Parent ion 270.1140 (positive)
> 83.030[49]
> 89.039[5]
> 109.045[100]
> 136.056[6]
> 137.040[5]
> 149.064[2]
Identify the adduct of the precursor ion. [M+H]+. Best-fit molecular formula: C13H16FNO4. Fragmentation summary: 137.040 C8H6FO+; 136.056 C8H7FN+; 109.045 C7H6F+. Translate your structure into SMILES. c1c(C)cc(C(=O)NC(C)(COC)C(=O)O)cc1F. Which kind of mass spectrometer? Bruker timsTOF Pro 2. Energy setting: 60 eV. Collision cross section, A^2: 160.6.
